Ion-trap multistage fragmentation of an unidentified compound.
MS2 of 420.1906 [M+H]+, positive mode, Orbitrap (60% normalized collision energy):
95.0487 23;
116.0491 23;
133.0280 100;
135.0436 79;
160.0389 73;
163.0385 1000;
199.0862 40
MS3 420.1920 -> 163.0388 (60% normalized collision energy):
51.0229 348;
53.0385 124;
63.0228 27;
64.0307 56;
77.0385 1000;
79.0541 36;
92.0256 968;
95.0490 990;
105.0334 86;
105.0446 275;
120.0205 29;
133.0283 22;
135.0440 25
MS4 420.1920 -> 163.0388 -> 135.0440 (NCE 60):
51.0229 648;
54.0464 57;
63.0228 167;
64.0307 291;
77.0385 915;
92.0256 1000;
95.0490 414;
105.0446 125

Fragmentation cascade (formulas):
C24H26N3O4+ -(C15H19N3O)-> C9H7O3+ -(CO)-> C8H7O2+
- Based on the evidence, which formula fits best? C24H25N3O4
- Write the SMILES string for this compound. COC(=O)c1ccccc1C(=O)N1CCCC(Cc2nc(-c3ccccc3C)no2)C1
